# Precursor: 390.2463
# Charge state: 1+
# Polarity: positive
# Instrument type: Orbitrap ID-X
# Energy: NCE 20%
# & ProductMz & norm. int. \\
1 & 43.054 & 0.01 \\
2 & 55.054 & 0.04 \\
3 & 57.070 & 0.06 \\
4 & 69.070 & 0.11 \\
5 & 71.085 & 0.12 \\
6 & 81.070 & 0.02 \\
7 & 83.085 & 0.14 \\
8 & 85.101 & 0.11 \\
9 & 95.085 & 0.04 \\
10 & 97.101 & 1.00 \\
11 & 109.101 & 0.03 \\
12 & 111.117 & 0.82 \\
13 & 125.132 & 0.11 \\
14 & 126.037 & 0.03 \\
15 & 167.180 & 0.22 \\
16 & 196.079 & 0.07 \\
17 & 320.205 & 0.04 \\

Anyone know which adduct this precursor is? [M+H]+
Give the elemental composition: C23H35NO2S
Assigned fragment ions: 167.180 C12H23+, 125.132 C9H17+, 111.117 C8H15+, 97.101 C7H13+, 85.101 C6H13+, 83.085 C6H11+, 71.085 C5H11+, 69.070 C5H9+
Annotated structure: CCC(CC)CC1(C(=O)Nc2ccccc2SC(=O)C(C)C)CCCCC1
Which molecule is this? Dalcetrapib
